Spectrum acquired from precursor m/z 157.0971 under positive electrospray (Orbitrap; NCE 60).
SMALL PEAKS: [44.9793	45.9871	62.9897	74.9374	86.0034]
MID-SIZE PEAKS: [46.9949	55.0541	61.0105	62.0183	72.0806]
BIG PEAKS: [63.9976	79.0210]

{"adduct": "[M+H-H2O]+", "candidate_formulas": "C7H14N2O3 (-0.3 ppm)", "formula": "C7H14N2O3", "fragments": "72.0806 C4H10N+; 55.0541 C4H7+", "diagnostic_ions": "72.0806 = valine immonium", "smiles": "CC(C)C(NC(=O)CN)C(=O)O", "name": "Glycyl-L-valine"}
